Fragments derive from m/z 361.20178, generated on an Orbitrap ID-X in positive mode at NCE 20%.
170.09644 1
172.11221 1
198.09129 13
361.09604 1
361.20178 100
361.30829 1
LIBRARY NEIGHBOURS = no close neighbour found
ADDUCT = [M+H]+
FORMULA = C22H24N4O
RDBE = 13
GROUPS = amide; benzene ring; pyridine; piperazine
SMILES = Cc1cc(C)c2nc(C)cc(C(=O)N3CCN(c4ccccn4)CC3)c2c1
NAME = 2,6,8-TRIMETHYL-4-[4-(PYRIDIN-2-YL)PIPERAZINE-1-CARBONYL]QUINOLINE
